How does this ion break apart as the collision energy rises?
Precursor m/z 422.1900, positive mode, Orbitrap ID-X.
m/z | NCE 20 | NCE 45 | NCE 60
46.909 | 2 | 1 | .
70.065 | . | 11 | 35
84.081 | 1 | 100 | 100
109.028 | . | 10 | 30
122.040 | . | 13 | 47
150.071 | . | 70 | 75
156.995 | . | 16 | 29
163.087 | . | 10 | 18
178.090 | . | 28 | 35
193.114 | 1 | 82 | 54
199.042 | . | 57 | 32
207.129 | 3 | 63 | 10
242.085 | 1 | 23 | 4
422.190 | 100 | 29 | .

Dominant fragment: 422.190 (C21H29FN3O3S+) at low energy, 84.081 (C5H10N+) at high energy.
1. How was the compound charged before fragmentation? [M+H]+
2. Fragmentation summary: 242.085 C11H16NO3S+; 207.129 C12H16FN2+; 199.042 C9H11O3S+; 193.114 C11H14FN2+; 156.995 C6H5O3S+; 150.071 C9H9FN+; 122.040 C7H5FN+; 84.081 C5H10N+
3. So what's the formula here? C21H28FN3O3S
4. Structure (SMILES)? CCCOc1ccc(S(=O)(=O)NCCN2CCN(c3ccc(F)cc3)CC2)cc1
